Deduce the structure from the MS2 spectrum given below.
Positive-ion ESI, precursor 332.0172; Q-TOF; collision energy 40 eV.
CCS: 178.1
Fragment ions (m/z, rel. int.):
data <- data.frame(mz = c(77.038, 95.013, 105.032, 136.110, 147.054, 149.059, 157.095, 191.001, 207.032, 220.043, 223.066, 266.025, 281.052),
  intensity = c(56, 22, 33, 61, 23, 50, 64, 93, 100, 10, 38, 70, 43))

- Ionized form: [M+H]+
- MolecularFormula: C13H14ClNO3S2
- Annotated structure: c1cc(S(=O)(=O)NCCc2ccccc2OC)sc1Cl
- Name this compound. 5-chloro-N-[2-(2-methoxyphenyl)ethyl]thiophene-2-sulfonamide
